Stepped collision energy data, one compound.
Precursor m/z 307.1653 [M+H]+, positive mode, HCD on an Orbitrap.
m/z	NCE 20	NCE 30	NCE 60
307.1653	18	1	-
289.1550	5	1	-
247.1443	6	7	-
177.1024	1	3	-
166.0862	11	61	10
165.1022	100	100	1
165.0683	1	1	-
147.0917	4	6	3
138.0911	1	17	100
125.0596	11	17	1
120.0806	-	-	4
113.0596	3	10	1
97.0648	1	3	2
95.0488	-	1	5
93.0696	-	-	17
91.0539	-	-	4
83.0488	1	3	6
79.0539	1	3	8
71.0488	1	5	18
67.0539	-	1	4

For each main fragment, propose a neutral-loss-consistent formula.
165.1022 C9H13N2O+; 125.0596 C7H9O2+; 113.0596 C6H9O2+; 93.0696 C7H9+; 71.0488 C4H7O+
Formula:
C16H22N2O4
Top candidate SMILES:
CC(C)c1ccc(C(=O)NC2(CC(=O)O)CCOCC2)nc1
